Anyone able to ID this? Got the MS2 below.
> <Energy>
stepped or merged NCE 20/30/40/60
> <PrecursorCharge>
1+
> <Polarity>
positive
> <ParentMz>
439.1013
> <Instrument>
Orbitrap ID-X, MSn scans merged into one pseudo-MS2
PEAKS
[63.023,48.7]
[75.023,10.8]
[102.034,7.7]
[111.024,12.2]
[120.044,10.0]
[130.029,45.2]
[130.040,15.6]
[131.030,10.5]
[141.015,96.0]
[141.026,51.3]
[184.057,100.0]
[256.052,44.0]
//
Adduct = [M+H]+
Formula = C24H17ClF2N2O2
Smiles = Cc1cc(C23c4ccccc4C(=O)N2CCN3C(=O)c2ccc(F)c(F)c2)ccc1Cl
Name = (R)-VU 6008667
